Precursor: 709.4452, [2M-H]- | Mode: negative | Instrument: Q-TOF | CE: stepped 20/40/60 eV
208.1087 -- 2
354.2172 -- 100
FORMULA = C21H29N3O2
FRAGMENTS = 354.2172 C21H28N3O2-
SMILES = CC(C)Cn1[nH]c(CC(=O)N2CC(c3ccccc3)(C(C)C)C2)cc1=O
